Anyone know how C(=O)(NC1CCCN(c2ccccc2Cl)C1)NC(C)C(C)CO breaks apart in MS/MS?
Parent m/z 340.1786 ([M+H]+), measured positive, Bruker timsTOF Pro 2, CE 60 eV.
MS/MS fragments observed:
m/z 111.0005 I 29 <C6H4Cl+>, m/z 118.0657 I 13 <C8H8N+>, m/z 130.0660 I 17 <C9H8N+>, m/z 138.0114 I 100 <C7H5ClN+>, m/z 140.0268 I 25 <C7H7ClN+>, m/z 144.0814 I 12 <C10H10N+>, m/z 152.0266 I 30 <C8H7ClN+>, m/z 153.0343 I 13, m/z 158.0971 I 13 <C11H12N+>, m/z 164.0268 I 10 <C9H7ClN+>, m/z 166.0426 I 46 <C9H9ClN+>, m/z 194.0739 I 75 <C11H13ClN+>
